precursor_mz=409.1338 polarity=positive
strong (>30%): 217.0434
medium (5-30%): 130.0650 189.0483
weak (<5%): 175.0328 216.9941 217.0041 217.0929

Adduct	[M+H]+
Candidate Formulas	C21H20N4O3S (+2.2 ppm), C9H20F4N10S2 (+3.7 ppm), C28H21ClO (-3.8 ppm); 99 CHNOPSFCl formulas within 5 ppm
Formula	C21H20N4O3S
Smiles	CCOc1ccc(-c2noc(CSc3nccn3-c3ccccc3)n2)cc1OC
Instrument	Orbitrap ID-X
Collision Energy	NCE 30
